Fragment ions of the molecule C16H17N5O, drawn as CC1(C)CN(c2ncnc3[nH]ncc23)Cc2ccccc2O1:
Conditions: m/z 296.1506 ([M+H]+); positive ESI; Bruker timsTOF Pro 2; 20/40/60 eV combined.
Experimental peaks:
109.0516 96
119.0359 29 C5H3N4+
121.0519 32 C5H5N4+
135.0671 29
136.0625 53 C5H6N5+
148.0653 25
149.0829 76
163.0986 33
190.1096 575 C9H12N5+
296.1518 999 C16H18N5O+
Collision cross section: 167.9
